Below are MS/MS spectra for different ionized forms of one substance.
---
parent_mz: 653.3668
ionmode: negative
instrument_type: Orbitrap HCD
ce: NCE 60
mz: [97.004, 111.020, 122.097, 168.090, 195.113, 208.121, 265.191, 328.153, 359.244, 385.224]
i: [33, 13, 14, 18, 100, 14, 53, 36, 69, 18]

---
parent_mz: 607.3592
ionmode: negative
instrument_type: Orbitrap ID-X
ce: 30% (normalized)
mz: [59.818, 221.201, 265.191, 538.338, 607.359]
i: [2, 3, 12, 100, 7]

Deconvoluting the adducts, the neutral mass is 608.3686 from 653.3668 as [M+HCOO]-, 608.3665 from 607.3592 as [M-H]-.
1. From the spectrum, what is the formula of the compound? C33H48N6O5
2. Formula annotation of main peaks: from the [M+HCOO]- precursor, 385.224 C21H29N4O3-; 265.191 C15H25N2O2-; 195.113 C10H15N2O2-; 122.097 C8H12N-; 111.020 C4H3N2O2-
3. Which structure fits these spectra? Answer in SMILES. C(=O)(NC(CC1CCCCC1)C(=O)NC(C(=O)NCc1cccc(C(=O)N2CCC(CN)CC2)c1)C(C)CC)c1ccno1
